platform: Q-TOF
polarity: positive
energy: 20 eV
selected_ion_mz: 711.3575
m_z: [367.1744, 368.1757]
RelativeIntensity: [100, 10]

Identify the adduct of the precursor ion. [2M+Na]+. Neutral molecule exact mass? 344.1848. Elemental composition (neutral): C18H24N4O3.
